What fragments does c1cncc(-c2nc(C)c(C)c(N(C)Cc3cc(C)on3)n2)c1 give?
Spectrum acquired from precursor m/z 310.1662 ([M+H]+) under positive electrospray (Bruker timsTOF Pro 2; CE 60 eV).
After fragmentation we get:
184.087 100 C11H10N3+
105.045 99 C6H5N2+
213.114 49 C12H13N4+
143.061 30
170.072 22 C10H8N3+
186.102 18 C11H12N3+
80.050 14 C5H6N+
211.098 11 C12H11N4+
78.034 11 C5H4N+
96.045 9 C5H6NO+
109.076 8 C6H9N2+
CCS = 174.9
